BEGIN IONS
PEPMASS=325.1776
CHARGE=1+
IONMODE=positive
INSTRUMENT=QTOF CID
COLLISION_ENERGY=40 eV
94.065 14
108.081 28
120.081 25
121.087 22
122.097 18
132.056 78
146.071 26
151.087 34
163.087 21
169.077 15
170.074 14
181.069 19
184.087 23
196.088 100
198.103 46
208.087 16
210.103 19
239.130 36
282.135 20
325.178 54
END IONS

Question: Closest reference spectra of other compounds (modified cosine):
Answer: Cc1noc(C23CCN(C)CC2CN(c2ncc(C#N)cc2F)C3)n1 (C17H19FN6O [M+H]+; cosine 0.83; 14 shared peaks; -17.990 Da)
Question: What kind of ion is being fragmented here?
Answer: [M+H]+
Question: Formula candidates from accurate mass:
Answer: C17H20N6O (+1.4 ppm), C16H25ClN4O (-4.2 ppm), C12H20F4N6 (+5.4 ppm), C13H26ClFN4O2 (-7.7 ppm), C14H24N6OS (-9.0 ppm); 35 CHNOPSFCl formulas within 10 ppm
Question: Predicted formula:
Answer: C17H20N6O
Question: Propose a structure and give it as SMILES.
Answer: Cc1noc(C23CCN(C)CC2CN(c2ncccc2C#N)C3)n1
